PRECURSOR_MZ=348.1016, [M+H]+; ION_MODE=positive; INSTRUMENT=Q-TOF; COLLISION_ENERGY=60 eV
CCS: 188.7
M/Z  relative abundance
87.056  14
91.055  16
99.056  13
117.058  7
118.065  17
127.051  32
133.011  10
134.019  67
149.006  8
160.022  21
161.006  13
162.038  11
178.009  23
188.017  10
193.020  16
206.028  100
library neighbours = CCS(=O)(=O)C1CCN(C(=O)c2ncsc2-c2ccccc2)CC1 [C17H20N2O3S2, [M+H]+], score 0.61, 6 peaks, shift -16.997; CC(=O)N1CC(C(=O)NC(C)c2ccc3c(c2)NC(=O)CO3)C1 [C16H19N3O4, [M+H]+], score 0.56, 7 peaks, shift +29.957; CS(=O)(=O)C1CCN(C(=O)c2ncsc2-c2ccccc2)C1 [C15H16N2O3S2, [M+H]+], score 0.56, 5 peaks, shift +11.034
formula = C16H17N3O4S
fragments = 206.028 C10H8NO2S+, 193.020 C9H7NO2S+, 162.038 C9H8NS+, 161.006 C9H5OS+, 160.022 C9H6NS+, 127.051 C5H7N2O2+, 99.056 C4H7N2O+, 87.056 C3H7N2O+
smiles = c12ccc(NCC(=O)N3CCNC3=O)cc1cc(C(=O)OCC)s2
